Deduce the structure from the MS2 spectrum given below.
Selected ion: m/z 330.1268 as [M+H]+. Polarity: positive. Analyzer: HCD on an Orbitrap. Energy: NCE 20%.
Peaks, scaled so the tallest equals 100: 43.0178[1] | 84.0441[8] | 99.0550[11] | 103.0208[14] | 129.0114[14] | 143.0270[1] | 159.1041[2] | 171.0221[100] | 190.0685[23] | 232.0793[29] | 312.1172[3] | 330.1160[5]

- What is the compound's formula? C17H19N3O2S
- Deduced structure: CCCn1cc(SCC(=O)Nc2cc(C)on2)c2ccccc21
